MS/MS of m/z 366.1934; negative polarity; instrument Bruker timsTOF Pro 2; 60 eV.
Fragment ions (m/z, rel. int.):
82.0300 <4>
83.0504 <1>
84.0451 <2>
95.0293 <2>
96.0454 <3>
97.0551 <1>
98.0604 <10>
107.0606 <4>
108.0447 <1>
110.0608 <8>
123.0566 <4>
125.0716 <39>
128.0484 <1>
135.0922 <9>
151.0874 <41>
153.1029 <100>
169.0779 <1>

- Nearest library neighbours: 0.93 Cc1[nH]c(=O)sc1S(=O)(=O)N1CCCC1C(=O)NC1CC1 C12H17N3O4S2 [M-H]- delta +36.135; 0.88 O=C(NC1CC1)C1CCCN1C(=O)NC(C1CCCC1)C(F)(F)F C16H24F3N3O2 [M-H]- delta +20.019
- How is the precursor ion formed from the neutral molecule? [M-H]-
- exact_mass_neutral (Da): 367.2008
- Write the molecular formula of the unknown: C20H25N5O2
- Structural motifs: amide, urea, benzene ring, pyrrolidine, pyrazole
- What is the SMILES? O=C(NC1CC1)C1CCCN1C(=O)NCCc1cnn(-c2ccccc2)c1
